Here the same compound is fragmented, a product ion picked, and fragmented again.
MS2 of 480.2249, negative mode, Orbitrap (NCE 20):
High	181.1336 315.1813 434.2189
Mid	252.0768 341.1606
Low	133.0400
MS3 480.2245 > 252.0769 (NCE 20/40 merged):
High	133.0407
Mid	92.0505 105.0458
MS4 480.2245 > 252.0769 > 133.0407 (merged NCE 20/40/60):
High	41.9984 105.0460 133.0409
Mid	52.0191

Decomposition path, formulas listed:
C25H30N5O5- -(C11H20N2O3)-> C14H10N3O2- -(C7H5NO)-> C7H5N2O-
adduct: [M+HCOO]-
formula: C24H29N5O3
name: N3-(CYCLOPROPYLMETHYL)-N1-{4-[(PHENYLCARBAMOYL)AMINO]PHENYL}PIPERIDINE-1,3-DICARBOXAMIDE
smiles: C1CC1CNC(=O)C1CCCN(C(=O)Nc2ccc(NC(=O)Nc3ccccc3)cc2)C1
